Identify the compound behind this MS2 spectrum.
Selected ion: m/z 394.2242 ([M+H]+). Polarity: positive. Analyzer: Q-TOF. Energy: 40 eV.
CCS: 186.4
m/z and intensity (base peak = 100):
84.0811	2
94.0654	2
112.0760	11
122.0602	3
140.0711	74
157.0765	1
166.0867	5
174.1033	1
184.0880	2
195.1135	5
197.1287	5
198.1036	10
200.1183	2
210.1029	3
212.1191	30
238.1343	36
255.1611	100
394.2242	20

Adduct [M+H]+ -> M = 394.2242 - 1.0073 = 393.2169 Da
Exam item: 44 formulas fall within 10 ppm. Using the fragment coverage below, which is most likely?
C13H29FN9O2P +0.9 ppm, 100%
C22H27N5O2 +1.1 ppm, 100%
C22H32FNO2S +8.0 ppm, 96%
Coverage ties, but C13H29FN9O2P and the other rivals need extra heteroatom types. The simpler C22H27N5O2 is right (+1.1 ppm; RDBE 12).
Explaining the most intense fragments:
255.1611 C15H19N4+, loss of C7H9NO2
238.1343 C15H16N3+, loss of C7H12N2O2
212.1191 C13H14N3+, loss of C9H14N2O2
140.0711 C7H10NO2+, loss of C15H18N4
112.0760 C6H10NO+, loss of C16H18N4O
Result: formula C22H27N5O2, SMILES CN1CCC(C(=O)N2CCCN(c3ccc(-c4ccccc4)nn3)CC2)CC1=O
